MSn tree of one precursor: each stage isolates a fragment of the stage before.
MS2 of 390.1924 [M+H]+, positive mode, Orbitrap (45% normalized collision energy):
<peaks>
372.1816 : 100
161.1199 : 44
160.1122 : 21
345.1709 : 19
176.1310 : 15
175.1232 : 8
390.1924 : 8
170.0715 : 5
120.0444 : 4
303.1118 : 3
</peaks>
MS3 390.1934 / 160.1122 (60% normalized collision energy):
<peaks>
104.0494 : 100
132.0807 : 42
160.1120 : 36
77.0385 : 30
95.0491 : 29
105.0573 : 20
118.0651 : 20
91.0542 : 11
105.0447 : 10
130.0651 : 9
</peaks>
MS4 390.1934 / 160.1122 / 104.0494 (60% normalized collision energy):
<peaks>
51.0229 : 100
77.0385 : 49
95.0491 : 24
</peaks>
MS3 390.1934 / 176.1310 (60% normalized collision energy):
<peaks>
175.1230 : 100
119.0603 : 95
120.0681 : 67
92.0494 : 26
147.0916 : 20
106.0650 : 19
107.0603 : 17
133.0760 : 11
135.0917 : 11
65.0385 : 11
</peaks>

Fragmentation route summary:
C22H24N5O2+, minus C11H10N4O2 gives C11H14N+, minus C4H8 gives C7H6N+
C22H24N5O2+, minus C11H8N3O2 gives C11H16N2+
What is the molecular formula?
C22H23N5O2
In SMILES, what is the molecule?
c1(C(=O)O)ccccc1Nc1ccnc(Nc2ccc(N3CCCCC3)cc2)n1
